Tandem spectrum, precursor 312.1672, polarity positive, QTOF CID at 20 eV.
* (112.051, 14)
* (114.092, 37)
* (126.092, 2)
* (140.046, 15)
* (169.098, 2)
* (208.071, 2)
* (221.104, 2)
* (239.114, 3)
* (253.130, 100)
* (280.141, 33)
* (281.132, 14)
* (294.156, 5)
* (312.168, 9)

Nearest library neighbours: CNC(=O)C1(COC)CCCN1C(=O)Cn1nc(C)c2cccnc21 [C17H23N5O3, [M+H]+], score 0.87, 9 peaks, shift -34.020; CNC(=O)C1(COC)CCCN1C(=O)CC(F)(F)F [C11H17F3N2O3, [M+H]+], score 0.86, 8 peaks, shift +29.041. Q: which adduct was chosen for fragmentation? [M+H]+. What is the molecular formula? C13H21N5O4. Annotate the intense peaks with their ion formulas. 294.156 C13H20N5O3+; 280.141 C12H18N5O3+; 253.130 C11H17N4O3+; 140.046 C5H6N3O2+; 114.092 C6H12NO+; 112.051 C4H6N3O+. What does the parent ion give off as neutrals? H2O (water) to 294.156, CH4O (methanol) to 280.141. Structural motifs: amide, methoxy, pyrrolidine. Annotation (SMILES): CNC(=O)C1(COC)CCCN1C(=O)Cn1ncn(C)c1=O.
